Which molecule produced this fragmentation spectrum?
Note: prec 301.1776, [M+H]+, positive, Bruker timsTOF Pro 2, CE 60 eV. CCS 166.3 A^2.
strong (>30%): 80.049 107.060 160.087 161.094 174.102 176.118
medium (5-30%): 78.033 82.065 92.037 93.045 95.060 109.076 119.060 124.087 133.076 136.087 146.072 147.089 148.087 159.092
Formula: C15H20N6O. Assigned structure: CC(=O)Nc1ccn(C2CCN(c3ncc(C)c(C)n3)C2)n1.
